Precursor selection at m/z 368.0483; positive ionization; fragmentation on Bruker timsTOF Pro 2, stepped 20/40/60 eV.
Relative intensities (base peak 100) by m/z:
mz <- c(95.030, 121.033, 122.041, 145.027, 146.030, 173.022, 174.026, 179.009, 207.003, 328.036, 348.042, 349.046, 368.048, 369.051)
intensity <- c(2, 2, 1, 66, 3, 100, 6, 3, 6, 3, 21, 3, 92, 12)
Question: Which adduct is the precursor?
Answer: [M+H]+
Question: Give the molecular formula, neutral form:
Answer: C16H9F4N3OS
Question: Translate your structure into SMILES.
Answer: O=C(Nc1nc(-c2ccc(F)cc2)ns1)c1ccccc1C(F)(F)F
